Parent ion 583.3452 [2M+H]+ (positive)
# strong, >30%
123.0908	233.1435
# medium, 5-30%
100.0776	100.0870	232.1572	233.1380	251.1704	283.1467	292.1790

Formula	C14H21N5O2
Groups	amide, pyrazole
Smiles	CC(=O)NC(C)(C)c1noc(C(C)c2c(C)n[nH]c2C)n1
Name	N-(2-{5-[1-(3,5-dimethyl-1H-pyrazol-4-yl)ethyl]-1,2,4-oxadiazol-3-yl}propan-2-yl)acetamide
Instrument	Bruker timsTOF Pro 2
Collision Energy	60 eV
Ccs	232.9
